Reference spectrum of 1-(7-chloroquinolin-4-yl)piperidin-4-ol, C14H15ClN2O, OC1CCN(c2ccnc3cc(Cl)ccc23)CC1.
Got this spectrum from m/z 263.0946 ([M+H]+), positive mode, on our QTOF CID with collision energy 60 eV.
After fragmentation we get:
128.0499:27 129.0577:75 144.0684:7 151.0191:19 155.0606:49 156.0684:100 162.0112:6 163.0173:49 164.0260:22 179.0373:14 190.0291:19 191.0375:82 205.0531:9
